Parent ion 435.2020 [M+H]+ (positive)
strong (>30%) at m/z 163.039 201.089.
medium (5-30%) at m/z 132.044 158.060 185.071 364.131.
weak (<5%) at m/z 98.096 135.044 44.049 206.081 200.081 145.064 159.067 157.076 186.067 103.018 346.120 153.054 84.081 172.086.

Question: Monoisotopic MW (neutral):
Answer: 434.1954
Question: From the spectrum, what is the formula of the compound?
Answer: C24H26N4O4
Question: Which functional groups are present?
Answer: ester, amide, methoxy, tertiary amine, benzene ring, pyrrolidine
Question: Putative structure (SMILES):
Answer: O(C)C(=O)c1ccc(C(=O)NCc2nn(CCN3CCCC3)c(=O)c3ccccc23)cc1
Question: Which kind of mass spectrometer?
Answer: Orbitrap ID-X
Question: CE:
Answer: NCE 60%
